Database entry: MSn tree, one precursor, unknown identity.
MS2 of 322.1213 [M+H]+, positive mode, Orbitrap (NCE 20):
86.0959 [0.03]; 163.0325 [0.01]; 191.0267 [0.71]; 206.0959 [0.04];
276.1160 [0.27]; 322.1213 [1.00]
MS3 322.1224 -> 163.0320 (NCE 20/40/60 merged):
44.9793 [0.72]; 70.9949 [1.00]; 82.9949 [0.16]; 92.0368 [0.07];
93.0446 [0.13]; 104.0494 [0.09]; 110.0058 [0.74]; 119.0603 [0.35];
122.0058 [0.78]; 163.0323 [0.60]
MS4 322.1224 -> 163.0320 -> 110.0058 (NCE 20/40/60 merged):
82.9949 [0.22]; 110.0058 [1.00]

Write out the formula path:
C15H20N3O3S+ -(C7H13NO3)-> C8H7N2S+ -(C3H3N)-> C5H4NS+
{"formula": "C15H19N3O3S", "smiles": "Cc1nc(-n2cccc2)sc1C(=O)NC(CC(C)C)C(=O)O", "name": "EiM08-09945"}
